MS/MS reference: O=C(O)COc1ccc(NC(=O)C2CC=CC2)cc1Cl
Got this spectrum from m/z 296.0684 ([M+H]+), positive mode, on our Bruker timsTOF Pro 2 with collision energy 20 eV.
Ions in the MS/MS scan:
abundant [above 30% of base peak]: 296.069; 200.011; 228.006; 137.072; 250.064; 156.022. less abundant [5-30%]: 182.001; 142.006; 154.098; 154.006; 237.055; 95.025. low abundance [below 5%]: 236.048; 278.059; 222.069; 268.074; 261.100.
